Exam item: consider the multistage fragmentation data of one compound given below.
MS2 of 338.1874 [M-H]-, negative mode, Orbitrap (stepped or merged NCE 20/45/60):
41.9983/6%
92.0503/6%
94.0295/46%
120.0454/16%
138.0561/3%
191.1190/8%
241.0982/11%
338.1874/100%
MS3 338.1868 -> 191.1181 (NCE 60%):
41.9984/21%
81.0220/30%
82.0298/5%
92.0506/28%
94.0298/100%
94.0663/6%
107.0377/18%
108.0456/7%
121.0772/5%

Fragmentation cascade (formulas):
C20H24N3O2- -(C9H9NO)-> C11H15N2O-
Formula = C20H25N3O2
Smiles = N(C(=O)c1ccc(=O)n(CCN2CCCC2)c1)c1ccc(CC)cc1
Name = N-(4-ETHYLPHENYL)-6-OXO-1-[2-(PYRROLIDIN-1-YL)ETHYL]-1,6-DIHYDROPYRIDINE-3-CARBOXAMIDE
